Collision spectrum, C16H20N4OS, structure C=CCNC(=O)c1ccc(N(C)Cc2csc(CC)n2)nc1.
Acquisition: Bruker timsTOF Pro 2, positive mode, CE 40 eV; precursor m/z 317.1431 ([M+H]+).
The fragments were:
70.995:40 / 126.038:100 C6H8NS+ / 128.034:6 / 135.056:8 C7H7N2O+ / 234.106:4 C12H16N3S+
